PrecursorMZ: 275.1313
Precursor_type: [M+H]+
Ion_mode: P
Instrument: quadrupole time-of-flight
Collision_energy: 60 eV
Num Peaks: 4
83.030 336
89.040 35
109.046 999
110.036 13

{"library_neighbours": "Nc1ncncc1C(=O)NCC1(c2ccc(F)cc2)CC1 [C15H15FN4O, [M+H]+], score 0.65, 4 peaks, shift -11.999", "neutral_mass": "274.1230", "candidate_formulas": "C14H15FN4O (+3.8 ppm), C10H20F2O6 (+4.5 ppm), C17H14N4 (+7.9 ppm), C7H12F2N10 (+9.4 ppm); 20 CHNOPSFCl formulas within 10 ppm", "formula": "C14H15FN4O", "fragments": "109.046 C7H6F+", "groups": "amide; benzene ring; aryl fluoride", "smiles": "Cc1n[nH]nc1C(=O)N(Cc1ccccc1F)C1CC1"}
